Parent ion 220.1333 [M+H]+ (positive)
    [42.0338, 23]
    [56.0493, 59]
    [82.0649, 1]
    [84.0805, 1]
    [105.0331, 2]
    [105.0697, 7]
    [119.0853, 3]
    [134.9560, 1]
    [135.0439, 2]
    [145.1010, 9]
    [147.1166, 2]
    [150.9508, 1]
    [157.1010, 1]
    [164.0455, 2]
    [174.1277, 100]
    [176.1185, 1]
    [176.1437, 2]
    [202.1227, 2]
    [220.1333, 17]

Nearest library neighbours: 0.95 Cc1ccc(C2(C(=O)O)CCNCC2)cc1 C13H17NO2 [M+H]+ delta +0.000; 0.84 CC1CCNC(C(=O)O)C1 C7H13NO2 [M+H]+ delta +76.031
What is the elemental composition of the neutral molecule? C13H17NO2
Which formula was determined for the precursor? C13H18NO2+
Functional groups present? carboxylic acid, secondary amine, benzene ring, piperidine
Identify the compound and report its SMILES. Cc1cccc(C2(C(=O)O)CCNCC2)c1
MS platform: Orbitrap ID-X
Energy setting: NCE 30%
